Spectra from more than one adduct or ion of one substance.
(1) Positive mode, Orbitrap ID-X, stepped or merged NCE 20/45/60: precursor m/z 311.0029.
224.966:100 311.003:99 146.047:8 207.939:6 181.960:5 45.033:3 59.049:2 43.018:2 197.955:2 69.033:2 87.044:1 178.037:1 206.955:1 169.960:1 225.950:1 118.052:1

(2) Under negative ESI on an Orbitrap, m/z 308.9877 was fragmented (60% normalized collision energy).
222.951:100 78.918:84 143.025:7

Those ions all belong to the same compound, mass 309.9956 from 311.0029 as [M+H]+; 309.9950 from 308.9877 as [M-H]-.
1. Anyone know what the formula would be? C12H11BrN2O3
2. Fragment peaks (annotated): from the [M+H]+ precursor, 224.966 C8H6BrN2O+; 207.939 C8H3BrNO+; 146.047 C8H6N2O+
3. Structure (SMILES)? CC(Cn1cnc2ccc(Br)cc2c1=O)C(=O)O
